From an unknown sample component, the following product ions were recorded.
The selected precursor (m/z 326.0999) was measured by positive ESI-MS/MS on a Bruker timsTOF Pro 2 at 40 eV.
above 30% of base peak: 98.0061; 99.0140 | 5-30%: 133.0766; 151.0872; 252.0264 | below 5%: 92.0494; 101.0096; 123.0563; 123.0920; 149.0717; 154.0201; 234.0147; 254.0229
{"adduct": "[M+H]+", "neutral_mass": "325.0919", "formula": "C14H19N3O2S2", "rdbe": "7", "smiles": "CN(Cc1nccs1)c1ccc(S(=O)(=O)C(C)(C)C)nc1"}
